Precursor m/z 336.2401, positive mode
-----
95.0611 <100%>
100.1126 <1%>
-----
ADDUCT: [M+H]+
CANDIDATE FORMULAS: C17H29N5O2 (+2.1 ppm), C14H33N5O2S (-8.0 ppm), C22H29N3 (-9.9 ppm); 11 CHNOPSFCl formulas within 10 ppm
FORMULA: C17H29N5O2
FRAGMENTS: 95.0611 C5H7N2+
RDBE: 6
SMILES: CCN(Cc1cnn(C)c1)C(=O)CCNC(=O)NC1CCCCC1
NAME: 3-[(cyclohexylcarbamoyl)amino]-N-ethyl-N-[(1-methyl-1H-pyrazol-4-yl)methyl]propanamide
INSTRUMENT: Bruker timsTOF Pro 2
COLLISION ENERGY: 40 eV
CCS: 191.2
